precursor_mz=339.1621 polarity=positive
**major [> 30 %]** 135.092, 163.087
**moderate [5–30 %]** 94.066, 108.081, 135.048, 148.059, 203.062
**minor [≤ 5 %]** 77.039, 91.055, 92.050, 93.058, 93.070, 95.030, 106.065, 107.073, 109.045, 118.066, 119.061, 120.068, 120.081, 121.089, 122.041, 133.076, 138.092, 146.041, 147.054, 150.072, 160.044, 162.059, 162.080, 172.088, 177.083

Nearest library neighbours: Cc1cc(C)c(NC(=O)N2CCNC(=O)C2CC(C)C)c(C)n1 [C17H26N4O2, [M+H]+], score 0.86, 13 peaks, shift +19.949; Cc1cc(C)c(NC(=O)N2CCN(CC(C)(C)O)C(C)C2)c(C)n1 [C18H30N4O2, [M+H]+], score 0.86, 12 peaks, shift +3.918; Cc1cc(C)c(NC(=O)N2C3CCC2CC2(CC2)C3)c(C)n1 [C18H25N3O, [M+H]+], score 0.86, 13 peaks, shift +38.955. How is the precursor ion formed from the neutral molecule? [M+H]+. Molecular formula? C19H19FN4O. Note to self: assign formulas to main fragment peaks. 203.062 C11H8FN2O+; 177.083 C10H10FN2+; 163.087 C9H11N2O+; 146.041 C9H5FN+; 109.045 C7H6F+; 108.081 C7H10N+; 95.030 C6H4F+. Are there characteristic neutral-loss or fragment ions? 109.045 = fluorobenzyl. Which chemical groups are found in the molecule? amide, benzene ring, pyridine, pyrazole, aryl fluoride. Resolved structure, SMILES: Cc1cc(C)c(NC(=O)c2nn(-c3ccc(F)cc3)cc2C)c(C)n1. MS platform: Bruker timsTOF Pro 2. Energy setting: 60 eV. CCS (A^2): 188.1.
